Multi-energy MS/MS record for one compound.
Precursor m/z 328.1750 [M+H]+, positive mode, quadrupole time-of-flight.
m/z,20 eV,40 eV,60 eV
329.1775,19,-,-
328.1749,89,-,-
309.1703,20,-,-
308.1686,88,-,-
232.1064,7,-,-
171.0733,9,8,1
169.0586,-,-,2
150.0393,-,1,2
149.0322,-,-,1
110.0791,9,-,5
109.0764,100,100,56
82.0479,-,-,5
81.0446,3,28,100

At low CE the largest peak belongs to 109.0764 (C6H9N2+); by high CE, 81.0446 (C4H5N2+) is largest.
Annotate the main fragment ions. 308.1686 C15H20F2N5+; 109.0764 C6H9N2+; 81.0446 C4H5N2+. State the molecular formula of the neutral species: C15H20F3N5. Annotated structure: CCn1cc(CNCC2CCc3nc(C(F)(F)F)cn3C2)cn1. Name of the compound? [(1-ethyl-1H-pyrazol-4-yl)methyl]({[2-(trifluoromethyl)-5H,6H,7H,8H-imidazo[1,2-a]pyridin-6-yl]methyl})amine.
